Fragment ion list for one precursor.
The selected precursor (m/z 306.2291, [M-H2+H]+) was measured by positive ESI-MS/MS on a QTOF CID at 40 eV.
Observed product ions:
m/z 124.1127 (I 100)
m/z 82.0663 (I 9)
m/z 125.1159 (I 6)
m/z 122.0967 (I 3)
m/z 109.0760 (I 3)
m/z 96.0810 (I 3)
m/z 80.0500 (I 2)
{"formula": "C16H29N5O", "smiles": "CCCN1CCC(N(C)C(=O)NCc2ccn(CC)n2)CC1", "name": "3-[(1-ethyl-1H-pyrazol-3-yl)methyl]-1-methyl-1-(1-propylpiperidin-4-yl)urea"}
